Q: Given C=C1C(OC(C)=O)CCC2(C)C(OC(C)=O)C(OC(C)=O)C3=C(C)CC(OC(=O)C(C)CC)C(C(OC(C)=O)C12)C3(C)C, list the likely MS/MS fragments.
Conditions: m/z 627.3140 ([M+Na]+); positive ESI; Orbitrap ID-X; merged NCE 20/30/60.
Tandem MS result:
```
91.0540=25.1 C7H7+
105.0696=29.6 C8H9+
119.0855=19.8 C9H11+
133.1010=36.9 C10H13+
143.0855=19.6
207.1168=17.5
221.1330=15.7
263.1793=47.9
281.1902=21.3
507.2717=23.1 C29H40NaO6+
567.2932=62.3 C31H44NaO8+
627.3151=100.0 C33H48NaO10+
```
